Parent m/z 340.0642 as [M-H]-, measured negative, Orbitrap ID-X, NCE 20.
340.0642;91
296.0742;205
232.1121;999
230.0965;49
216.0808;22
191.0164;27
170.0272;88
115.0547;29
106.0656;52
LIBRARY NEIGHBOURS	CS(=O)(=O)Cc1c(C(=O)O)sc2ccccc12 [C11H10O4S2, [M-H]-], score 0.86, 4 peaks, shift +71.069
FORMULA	C18H15NO4S
SMILES	CN(c1ccccc1C(=O)O)S(=O)(=O)c1cccc2ccccc12
